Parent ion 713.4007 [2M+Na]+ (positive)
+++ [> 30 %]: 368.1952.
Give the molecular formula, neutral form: C19H27N3O3. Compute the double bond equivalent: 8. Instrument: Bruker timsTOF Pro 2. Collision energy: 40 eV. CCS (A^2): 262.0.
